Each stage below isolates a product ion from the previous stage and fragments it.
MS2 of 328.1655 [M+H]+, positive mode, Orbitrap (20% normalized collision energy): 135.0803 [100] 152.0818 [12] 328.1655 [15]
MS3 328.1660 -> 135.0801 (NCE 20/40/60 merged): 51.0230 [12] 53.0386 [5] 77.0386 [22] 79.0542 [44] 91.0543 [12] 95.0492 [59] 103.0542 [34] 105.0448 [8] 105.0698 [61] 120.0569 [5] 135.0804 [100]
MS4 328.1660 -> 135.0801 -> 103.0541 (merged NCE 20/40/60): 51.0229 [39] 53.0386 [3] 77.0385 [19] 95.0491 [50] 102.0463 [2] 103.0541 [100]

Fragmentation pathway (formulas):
C18H22N3O3+ -(C9H11N3O2)-> C9H11O+ -(CH4O)-> C8H7+
Top-ranked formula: C18H21N3O3
What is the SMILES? CCCc1nc(-c2noc(CC(C)c3ccccc3OC)n2)co1
